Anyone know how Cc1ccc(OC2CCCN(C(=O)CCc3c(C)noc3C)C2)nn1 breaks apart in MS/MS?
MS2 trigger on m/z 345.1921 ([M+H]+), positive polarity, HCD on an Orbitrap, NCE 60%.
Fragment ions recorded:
```
56.0492: 0.07 [C3H6N+]
68.0491: 0.05 [C4H6N+]
84.0804: 1.00 [C5H10N+]
110.0597: 0.12 [C6H8NO+]
```
